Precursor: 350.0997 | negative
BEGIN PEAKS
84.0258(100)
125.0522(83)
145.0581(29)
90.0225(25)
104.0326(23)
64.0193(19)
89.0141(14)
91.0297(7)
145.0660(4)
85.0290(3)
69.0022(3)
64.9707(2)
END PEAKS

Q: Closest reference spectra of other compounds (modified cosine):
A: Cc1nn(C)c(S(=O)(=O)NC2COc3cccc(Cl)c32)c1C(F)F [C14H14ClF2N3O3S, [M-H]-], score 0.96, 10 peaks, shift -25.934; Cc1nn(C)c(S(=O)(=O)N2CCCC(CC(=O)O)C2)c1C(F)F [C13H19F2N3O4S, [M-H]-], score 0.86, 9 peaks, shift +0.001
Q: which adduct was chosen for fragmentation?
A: [M-H]-
Q: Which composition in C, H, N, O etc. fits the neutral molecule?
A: C13H19F2N3O4S
Q: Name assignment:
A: 1-{[4-(difluoromethyl)-1,3-dimethyl-1H-pyrazol-5-yl]sulfonyl}-3-methylpiperidine-2-carboxylic acid
Q: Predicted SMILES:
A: Cc1nn(C)c(S(=O)(=O)N2CCCC(C)C2C(=O)O)c1C(F)F
Q: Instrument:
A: Bruker timsTOF Pro 2
Q: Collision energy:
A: 60 eV
Q: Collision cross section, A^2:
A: 171.2
